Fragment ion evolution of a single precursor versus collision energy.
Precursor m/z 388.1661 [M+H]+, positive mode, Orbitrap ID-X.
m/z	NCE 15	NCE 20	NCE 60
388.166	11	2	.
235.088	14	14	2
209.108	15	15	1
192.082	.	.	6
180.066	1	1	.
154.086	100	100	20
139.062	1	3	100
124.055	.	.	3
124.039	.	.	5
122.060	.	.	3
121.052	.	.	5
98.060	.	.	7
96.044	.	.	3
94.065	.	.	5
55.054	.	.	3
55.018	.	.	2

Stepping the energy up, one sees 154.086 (C8H12NO2+) lose its lead to 139.062 (C7H9NO2+).
1. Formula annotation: C20H22FN3O4
2. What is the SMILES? COc1cccc(NC(=O)NCC2CC(=O)N(c3ccc(F)cc3)C2)c1OC
